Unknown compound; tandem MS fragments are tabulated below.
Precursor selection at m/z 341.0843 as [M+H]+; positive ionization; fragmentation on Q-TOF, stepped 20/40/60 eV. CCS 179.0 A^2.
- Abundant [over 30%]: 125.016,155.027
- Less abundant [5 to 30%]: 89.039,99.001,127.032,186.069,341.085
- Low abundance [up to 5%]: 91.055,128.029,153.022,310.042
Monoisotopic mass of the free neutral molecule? 340.0761
What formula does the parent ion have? C14H18ClN4O2S+
Assign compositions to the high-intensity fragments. 186.069 C9H13ClNO+; 125.016 C7H6Cl+; 89.039 C7H5+
Substructure-indicative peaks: 125.016 = chlorobenzyl; 91.055 = benzyl/tropylium
Give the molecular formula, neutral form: C14H17ClN4O2S
Degrees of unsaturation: 8
Substructures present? amide; methoxy; thioether; benzene ring; aryl chloride
Name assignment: N-[(5-chloro-2-methoxyphenyl)methyl]-N-methyl-2-[(3-methyl-1H-1,2,4-triazol-5-yl)sulfanyl]acetamide
Translate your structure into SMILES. COc1ccc(Cl)cc1CN(C)C(=O)CSc1nc(C)n[nH]1
